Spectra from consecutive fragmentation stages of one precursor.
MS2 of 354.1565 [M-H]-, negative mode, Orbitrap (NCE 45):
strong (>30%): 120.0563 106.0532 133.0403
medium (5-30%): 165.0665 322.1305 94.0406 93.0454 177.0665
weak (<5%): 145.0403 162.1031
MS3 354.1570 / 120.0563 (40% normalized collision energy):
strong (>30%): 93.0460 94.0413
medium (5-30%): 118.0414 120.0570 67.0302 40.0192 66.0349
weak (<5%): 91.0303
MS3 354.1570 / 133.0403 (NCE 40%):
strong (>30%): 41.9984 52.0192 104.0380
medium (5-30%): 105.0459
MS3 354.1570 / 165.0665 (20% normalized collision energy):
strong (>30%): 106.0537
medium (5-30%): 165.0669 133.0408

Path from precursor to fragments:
C18H20N5O3-, minus C12H14N2O3 gives C6H6N3-
C18H20N5O3-, minus C11H15N3O2 gives C7H5N2O-
C18H20N5O3-, minus C10H11N3O gives C8H9N2O2-
- Which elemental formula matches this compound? C18H21N5O3
- Resolved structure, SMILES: COC(=O)Nc1ccc(NC(=O)C2CCCN(c3cnccn3)C2)cc1
